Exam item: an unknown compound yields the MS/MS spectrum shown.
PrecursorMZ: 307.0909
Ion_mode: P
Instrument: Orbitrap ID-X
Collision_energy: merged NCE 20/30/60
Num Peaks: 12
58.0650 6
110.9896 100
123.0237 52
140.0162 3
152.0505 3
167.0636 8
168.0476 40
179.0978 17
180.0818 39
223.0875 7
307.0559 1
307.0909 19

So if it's [M+H]+, the molecule itself is 307.0909 - 1.0073 = 306.0836 Da.
30 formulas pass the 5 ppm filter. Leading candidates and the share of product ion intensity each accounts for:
C15H15FN2O2S -0.7 ppm, 100%
C16H19O2PS -2.3 ppm, 45%
C18H14N2OS +3.1 ppm, 59%
C8H12F2N8OS +4.4 ppm, 100%
C12H16F2N2O3S -4.4 ppm, 100%
C8H12F2N8OS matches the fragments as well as C15H15FN2O2S; still, the formula is C15H15FN2O2S (-0.7 ppm, RDBE 9).
Top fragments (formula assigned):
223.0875 C11H12FN2O2+, loss of C4H4S
180.0818 C10H11FNO+, loss of C5H5NOS
179.0978 C10H12FN2+, loss of C5H4O2S
168.0476 C8H10NOS+, loss of C7H6FNO
167.0636 C8H11N2S+, loss of C7H5FO2
123.0237 C7H4FO+, loss of C8H12N2OS
110.9896 C5H3OS+, loss of C10H13FN2O
Possible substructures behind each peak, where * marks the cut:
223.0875 *C(=O)NCCCNC(=O)c1ccccc1F
180.0818 *CCCNC(=O)c1ccccc1F
168.0476 *CCCNC(=O)c1cccs1
123.0237 *C(=O)c1ccccc1F
Identification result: N-(3-{[(2-fluorophenyl)carbonyl]amino}propyl)thiophene-2-carboxamide (C15H15FN2O2S) with SMILES O=C(NCCCNC(=O)c1ccccc1F)c1cccs1.
Heads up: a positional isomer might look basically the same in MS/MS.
